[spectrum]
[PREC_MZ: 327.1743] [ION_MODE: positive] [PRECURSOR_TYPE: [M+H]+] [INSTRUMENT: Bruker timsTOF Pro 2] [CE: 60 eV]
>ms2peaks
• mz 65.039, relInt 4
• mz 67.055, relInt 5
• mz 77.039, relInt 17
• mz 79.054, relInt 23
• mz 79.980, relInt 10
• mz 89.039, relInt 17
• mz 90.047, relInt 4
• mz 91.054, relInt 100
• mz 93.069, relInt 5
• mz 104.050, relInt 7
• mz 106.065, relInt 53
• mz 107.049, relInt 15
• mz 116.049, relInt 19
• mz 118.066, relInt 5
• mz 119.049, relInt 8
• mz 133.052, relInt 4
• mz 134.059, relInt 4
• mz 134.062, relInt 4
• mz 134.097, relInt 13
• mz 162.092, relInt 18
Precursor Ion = C16H27N2O3S+
Formula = C16H26N2O3S
Rdbe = 5
Groups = amide, sulfonamide, benzene ring
Smiles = CCC(CC)CN(CC)C(=O)Cc1ccc(S(N)(=O)=O)cc1
